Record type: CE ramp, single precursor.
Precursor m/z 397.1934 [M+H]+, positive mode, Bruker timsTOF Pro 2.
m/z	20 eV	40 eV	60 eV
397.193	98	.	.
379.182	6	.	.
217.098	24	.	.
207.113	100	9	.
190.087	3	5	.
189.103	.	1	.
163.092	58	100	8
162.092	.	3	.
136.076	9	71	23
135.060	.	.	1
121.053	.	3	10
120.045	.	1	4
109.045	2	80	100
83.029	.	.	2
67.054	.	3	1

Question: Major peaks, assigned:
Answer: 217.098 C12H13N2O2+; 163.092 C11H12F+; 136.076 C8H10NO+; 109.045 C7H6F+
Question: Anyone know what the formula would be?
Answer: C23H25FN2O3
Question: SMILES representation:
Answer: c1cc(C2(C(=O)NC3CCN(c4ccccc4OC)C3=O)CCCC2)ccc1F
